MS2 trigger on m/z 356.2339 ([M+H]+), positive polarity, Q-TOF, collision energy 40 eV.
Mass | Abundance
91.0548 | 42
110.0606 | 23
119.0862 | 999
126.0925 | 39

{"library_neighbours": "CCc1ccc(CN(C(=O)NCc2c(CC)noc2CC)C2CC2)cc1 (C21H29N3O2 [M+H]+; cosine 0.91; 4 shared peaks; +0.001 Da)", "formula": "C21H29N3O2", "name": "1-cyclopropyl-3-[(3,5-diethyl-1,2-oxazol-4-yl)methyl]-1-[(3,4-dimethylphenyl)methyl]urea", "smiles": "CCc1noc(CC)c1CNC(=O)N(Cc1ccc(C)c(C)c1)C1CC1"}
